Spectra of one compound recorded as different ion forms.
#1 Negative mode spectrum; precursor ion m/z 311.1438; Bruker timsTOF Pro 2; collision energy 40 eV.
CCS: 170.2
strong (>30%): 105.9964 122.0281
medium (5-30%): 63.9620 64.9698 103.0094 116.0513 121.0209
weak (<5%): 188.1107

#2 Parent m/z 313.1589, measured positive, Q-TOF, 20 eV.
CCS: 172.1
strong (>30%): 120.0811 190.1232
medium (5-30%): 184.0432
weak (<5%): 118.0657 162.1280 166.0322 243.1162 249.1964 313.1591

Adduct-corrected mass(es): 312.1511 from 311.1438 as [M-H]-; 312.1516 from 313.1589 as [M+H]+.
Top-ranked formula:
C15H24N2O3S
Which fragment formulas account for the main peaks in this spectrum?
from the [M-H]- precursor, 122.0281 C3H8NO2S-, 121.0209 C3H7NO2S-, 105.9964 C2H4NO2S-, 64.9698 HO2S-, 63.9620 O2S-
Canonical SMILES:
CC(C)NS(=O)(=O)Cc1ccccc1CNC(=O)C(C)C
Molecule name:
2-methyl-N-[(2-{[(propan-2-yl)sulfamoyl]methyl}phenyl)methyl]propanamide
